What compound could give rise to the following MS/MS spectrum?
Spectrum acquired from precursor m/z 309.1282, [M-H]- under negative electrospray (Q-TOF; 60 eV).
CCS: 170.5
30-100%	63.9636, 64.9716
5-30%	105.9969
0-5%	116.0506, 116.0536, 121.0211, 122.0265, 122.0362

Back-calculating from [M-H]-, 309.1282 + 1.0073 yields a neutral mass of 310.1355 Da.
Taking C15H22N2O3S from the 38 candidates at 10 ppm (+1.2 ppm error, RDBE 6).
Fragment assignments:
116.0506 C8H6N-, loss of C7H15NO3S
105.9969 C2H4NO2S-, loss of C13H17NO
64.9716 HO2S-, loss of C15H20N2O
63.9636 O2S-, loss of C15H21N2O
These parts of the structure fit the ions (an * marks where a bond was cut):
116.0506 *Cc1ccccc1CN*
This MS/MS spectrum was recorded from CC(C)NS(=O)(=O)Cc1ccccc1CNC(=O)C1CC1, which has the formula C15H22N2O3S.
